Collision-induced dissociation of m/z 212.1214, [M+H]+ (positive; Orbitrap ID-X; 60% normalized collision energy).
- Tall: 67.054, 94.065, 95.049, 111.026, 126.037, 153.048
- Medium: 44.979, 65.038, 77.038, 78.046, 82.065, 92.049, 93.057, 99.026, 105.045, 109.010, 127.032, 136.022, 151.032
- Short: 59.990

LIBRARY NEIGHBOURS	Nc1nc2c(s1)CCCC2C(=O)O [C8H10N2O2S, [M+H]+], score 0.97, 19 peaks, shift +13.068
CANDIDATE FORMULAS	C10H17N3S (-0.9 ppm), C9H19ClFNO (+1.0 ppm), C8H19FNO2P (+1.8 ppm); 4 CHNOPSFCl formulas within 5 ppm
FORMULA	C10H17N3S
SMILES	C1(NCCC)CCc2nc(N)sc2C1
